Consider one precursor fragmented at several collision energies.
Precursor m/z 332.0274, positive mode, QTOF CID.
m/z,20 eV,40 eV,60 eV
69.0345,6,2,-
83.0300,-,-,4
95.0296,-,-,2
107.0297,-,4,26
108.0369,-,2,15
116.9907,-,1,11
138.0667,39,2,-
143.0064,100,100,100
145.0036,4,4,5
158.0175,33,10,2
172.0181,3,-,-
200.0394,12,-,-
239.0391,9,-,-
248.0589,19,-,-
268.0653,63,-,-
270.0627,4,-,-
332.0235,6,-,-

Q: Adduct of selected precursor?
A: [M+H]+
Q: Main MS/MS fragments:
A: 143.0064 C7H5ClF+, 108.0369 C7H5F+, 107.0297 C7H4F+
Q: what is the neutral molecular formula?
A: C12H11ClFN3O3S
Q: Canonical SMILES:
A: O=S(=O)(Cc1ccc(F)c(Cl)c1)Nc1noc(C2CC2)n1
